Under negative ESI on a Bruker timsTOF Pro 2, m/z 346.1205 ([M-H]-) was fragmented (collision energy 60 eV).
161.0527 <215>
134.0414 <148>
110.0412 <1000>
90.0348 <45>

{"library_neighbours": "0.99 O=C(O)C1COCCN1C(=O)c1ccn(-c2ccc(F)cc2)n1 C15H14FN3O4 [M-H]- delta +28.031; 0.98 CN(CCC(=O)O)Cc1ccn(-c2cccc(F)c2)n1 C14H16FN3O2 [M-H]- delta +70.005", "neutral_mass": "347.1281", "formula": "C17H18FN3O4", "name": "2-{1-[1-(4-fluorophenyl)-1H-pyrazol-3-yl]-N-(oxan-4-yl)formamido}acetic acid", "smiles": "O=C(O)CN(C(=O)c1ccn(-c2ccc(F)cc2)n1)C1CCOCC1"}
